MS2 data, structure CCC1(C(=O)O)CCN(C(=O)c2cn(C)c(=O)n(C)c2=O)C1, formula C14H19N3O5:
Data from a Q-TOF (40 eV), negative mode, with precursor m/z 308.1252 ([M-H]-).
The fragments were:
strong (>30%): 82.030 [C4H4NO-]
medium (5-30%): 150.093 139.052 [C6H7N2O2-]
weak (<5%): 207.114 148.077
Collision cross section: 171.5
